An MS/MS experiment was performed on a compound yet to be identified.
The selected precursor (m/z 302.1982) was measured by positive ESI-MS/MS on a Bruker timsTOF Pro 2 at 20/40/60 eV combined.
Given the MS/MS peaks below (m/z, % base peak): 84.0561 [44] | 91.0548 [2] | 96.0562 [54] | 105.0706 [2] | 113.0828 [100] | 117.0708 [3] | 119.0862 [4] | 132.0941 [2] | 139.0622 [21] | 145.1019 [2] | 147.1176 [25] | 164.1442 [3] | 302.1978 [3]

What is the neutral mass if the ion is [M+H]+? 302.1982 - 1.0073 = 301.1909 Da.
There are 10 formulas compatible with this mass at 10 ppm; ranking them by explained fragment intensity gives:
C16H23N5O +2.2 ppm, 100%
C13H24FN5O2 -1.6 ppm, 98%
C13H27N5OS -9.0 ppm, 98%
Rather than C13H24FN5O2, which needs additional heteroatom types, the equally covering C16H23N5O is selected (+2.2 ppm, RDBE 8).
Which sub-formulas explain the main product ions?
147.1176 C11H15+, loss of C5H9N5O
139.0622 C5H7N4O+, loss of C11H17N
119.0862 C9H11+, loss of C7H13N5O
113.0828 C4H9N4+, loss of C12H15NO
96.0562 C4H6N3+, loss of C12H18N2O
84.0561 C3H6N3+, loss of C13H18N2O
Pretty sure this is Cc1cc(C)c(CCNC(=O)NCc2ncnn2C)c(C)c1 - formula checks out as C16H23N5O.
